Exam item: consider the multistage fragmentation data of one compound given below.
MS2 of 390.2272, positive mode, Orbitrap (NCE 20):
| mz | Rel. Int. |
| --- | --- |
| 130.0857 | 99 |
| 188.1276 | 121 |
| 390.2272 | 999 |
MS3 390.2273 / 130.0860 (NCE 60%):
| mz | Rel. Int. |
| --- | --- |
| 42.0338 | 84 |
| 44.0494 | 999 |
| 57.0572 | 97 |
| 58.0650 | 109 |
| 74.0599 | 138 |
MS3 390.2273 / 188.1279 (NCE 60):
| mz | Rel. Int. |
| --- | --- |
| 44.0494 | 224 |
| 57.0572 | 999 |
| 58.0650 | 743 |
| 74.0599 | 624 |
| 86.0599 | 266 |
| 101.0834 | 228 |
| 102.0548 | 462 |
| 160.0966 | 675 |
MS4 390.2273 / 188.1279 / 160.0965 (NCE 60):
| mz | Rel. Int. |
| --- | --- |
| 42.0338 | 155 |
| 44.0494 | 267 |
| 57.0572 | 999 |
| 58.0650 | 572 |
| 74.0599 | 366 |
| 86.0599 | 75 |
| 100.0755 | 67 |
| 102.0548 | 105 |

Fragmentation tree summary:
C22H32NO5+, minus C16H20O3 gives C6H12NO2+
C22H32NO5+, minus C13H14O2 gives C9H18NO3+, minus C2H4 gives C7H14NO3+
Q: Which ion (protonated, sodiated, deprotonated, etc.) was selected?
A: [M]+
Q: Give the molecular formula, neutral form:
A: C22H32NO5+
Q: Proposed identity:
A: Sofpironium
Q: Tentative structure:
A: CCOC(=O)C[N+]1(C)CCC(OC(=O)C(O)(c2ccccc2)C2CCCC2)C1
